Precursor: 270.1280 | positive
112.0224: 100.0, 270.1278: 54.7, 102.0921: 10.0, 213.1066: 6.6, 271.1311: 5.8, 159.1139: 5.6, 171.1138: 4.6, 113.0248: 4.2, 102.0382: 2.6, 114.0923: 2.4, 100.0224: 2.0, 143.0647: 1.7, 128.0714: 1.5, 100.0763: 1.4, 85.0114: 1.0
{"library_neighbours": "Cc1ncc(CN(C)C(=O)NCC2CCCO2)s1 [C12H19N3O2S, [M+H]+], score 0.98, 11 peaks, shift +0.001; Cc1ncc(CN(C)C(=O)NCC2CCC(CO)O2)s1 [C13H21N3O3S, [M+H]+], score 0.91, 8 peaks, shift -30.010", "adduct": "[M+H]+", "formula": "C12H19N3O2S", "fragments": "171.1138 C8H15N2O2+; 159.1139 C7H15N2O2+; 112.0224 C5H6NS+; 102.0921 C5H12NO+", "smiles": "Cc1ncsc1CN(C)C(=O)NCC1CCCO1", "name": "3-methyl-3-[(4-methyl-1,3-thiazol-5-yl)methyl]-1-[(oxolan-2-yl)methyl]urea", "instrument": "Bruker timsTOF Pro 2", "collision_energy": "20 eV", "ccs": "167.3"}
